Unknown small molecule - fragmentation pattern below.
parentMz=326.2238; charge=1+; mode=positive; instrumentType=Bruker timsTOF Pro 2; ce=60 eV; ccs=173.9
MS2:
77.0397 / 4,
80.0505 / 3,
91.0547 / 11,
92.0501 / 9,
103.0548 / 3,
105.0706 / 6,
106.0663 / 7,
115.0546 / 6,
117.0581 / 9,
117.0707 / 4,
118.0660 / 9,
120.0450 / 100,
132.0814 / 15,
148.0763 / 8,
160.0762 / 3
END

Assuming [M+H]+, what neutral mass results? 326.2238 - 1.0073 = 325.2165 Da.
Searched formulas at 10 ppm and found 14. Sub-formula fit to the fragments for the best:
C17H28FN3O2 -0.1 ppm, 95%
C18H32NO2P -1.7 ppm, 95%
C12H29ClFN7 +2.5 ppm, 55%
C20H27N3O +3.4 ppm, 100%
C17H31N3OS -6.9 ppm, 95%
On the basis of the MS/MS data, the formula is C20H27N3O (+3.4 ppm; 9 rings and double bonds).
Main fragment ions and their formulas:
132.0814 C9H10N+, loss of C11H18N2O
120.0450 C7H6NO+, loss of C13H22N2
118.0660 C8H8N+, loss of C12H20N2O
92.0501 C6H6N+, loss of C14H22N2O
91.0547 C7H7+, loss of C13H21N3O; benzyl/tropylium
Fragment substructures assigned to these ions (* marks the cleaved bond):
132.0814 *c1cccc(CN(C)C)c1
118.0660 *c1cc[nH]c1C1CCC1
Annotated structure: 2-cyclobutyl-N-(2-{3-[(dimethylamino)methyl]phenyl}ethyl)-1H-pyrrole-3-carboxamide (C20H27N3O), c1(C2CCC2)[nH]ccc1C(=O)NCCc1cccc(CN(C)C)c1
